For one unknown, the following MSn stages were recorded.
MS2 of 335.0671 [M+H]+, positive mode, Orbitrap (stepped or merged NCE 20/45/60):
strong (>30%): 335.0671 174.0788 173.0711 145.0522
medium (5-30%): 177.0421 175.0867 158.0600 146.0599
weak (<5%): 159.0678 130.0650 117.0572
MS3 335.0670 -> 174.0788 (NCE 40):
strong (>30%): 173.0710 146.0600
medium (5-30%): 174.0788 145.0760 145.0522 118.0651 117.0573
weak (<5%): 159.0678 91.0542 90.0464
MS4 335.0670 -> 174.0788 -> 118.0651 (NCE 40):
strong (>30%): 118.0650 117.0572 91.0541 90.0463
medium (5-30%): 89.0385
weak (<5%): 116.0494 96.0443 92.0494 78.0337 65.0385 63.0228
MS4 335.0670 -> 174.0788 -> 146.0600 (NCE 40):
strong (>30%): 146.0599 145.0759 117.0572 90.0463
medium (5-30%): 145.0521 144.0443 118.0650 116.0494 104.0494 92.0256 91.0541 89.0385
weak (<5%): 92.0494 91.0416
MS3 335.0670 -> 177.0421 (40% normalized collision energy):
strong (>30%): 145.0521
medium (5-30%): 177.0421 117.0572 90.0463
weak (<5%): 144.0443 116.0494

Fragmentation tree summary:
C13H14F3N2O3S+ -(C3H4F3O2S)-> C10H10N2O+ -(C2H2NO)-> C8H8N+
C13H14F3N2O3S+ -(C3H4F3O2S)-> C10H10N2O+ -(CH2N)-> C9H8NO+
formula	C13H13F3N2O3S
smiles	c1(-c2ccco2)cncc(CNS(=O)(=O)CCC(F)(F)F)c1
